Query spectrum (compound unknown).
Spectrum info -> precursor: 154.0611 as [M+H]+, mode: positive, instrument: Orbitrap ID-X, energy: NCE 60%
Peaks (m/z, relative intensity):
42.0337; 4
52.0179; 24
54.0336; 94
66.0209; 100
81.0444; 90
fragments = 81.0444 C4H5N2+
formula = C6H7N3O2
smiles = CNc1cnc(C(=O)O)cn1
